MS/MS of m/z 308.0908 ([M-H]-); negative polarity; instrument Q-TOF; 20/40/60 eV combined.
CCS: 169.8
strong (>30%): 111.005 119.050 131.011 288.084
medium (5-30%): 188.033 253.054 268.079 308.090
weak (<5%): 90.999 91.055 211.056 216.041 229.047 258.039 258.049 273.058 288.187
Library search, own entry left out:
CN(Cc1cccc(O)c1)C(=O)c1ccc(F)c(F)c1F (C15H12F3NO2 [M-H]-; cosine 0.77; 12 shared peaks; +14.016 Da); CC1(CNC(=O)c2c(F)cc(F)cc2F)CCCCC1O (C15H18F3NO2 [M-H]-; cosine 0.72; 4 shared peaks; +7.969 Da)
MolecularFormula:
C16H14F3NO2
Detected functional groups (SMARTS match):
amide, phenol, benzene ring, aryl fluoride
Please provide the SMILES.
N(C)(C(=O)c1ccc(F)c(F)c1F)C(C)c1cccc(O)c1
